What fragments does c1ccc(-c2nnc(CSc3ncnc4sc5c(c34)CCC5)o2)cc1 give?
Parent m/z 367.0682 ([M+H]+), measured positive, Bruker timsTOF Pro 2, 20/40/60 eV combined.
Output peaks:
77.0386	25	C6H5+
103.0543	23
105.0337	60
146.0062	7	C8H4NS+
173.0174	11	C9H5N2S+
175.0296	6
187.0329	11
189.0462	7
192.9897	10	C8H5N2S2+
205.9971	16	C9H6N2S2+
207.0045	21	C9H7N2S2+
208.0106	19
217.0439	6
221.0206	43	C10H9N2S2+
249.0156	24
334.0880	18
367.0687	100	C18H15N4OS2+
